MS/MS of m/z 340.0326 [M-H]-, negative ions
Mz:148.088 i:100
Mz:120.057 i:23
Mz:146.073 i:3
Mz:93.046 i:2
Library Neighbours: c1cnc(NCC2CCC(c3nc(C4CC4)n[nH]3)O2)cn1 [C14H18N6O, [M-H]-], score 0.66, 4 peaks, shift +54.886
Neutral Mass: 341.0401
Candidate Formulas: C14H13ClFN3O2S (-0.7 ppm), C20H8FN3S (-7.1 ppm), C10H17ClN3O4PS (+9.6 ppm); 109 CHNOPSFCl formulas within 10 ppm
Formula: C14H13ClFN3O2S
Precursor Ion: C14H12ClFN3O2S-
Rdbe: 9
Smiles: c1cc(F)cc(S(=O)(=O)Nc2cnc3c(n2)CCCC3)c1Cl
Instrument: Bruker timsTOF Pro 2
Collision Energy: 60 eV
Ccs: 171.3
